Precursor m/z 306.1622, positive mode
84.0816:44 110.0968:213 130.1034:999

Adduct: [M+H]+
Candidate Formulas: C18H24ClNO (+0.9 ppm), C16H20FN3O2 (+3.2 ppm), C11H21ClFN7 (+6.0 ppm), C13H24FN3O2S (-7.9 ppm); 22 CHNOPSFCl formulas within 10 ppm
Formula: C16H20FN3O2
Precursor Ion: C16H21FN3O2+
Smiles: CC(C(=O)N1CC(=O)Nc2ccccc21)N1CCC(C)(F)C1
Instrument: Bruker timsTOF Pro 2
Collision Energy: 40 eV
Ccs: 171.0
